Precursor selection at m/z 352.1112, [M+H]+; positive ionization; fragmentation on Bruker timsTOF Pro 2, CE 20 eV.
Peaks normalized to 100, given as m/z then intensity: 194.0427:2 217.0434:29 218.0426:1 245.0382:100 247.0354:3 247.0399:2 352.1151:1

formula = C19H17N3O2S
smiles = Cc1cccc(NC(=O)CSc2nccn(-c3ccccc3)c2=O)c1
